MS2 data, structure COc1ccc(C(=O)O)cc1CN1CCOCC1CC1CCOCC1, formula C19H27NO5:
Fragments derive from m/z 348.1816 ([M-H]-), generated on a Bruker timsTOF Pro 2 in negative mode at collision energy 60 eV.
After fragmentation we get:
77.0403[24] 93.0355[6] 105.0341[99] 106.0428[100] 111.0794[8] 116.0496[5] 118.0283[19] 119.0500[16] 133.0665[5] 146.0612[15] 163.0446[7] 204.1055[5]
CCS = 186.7
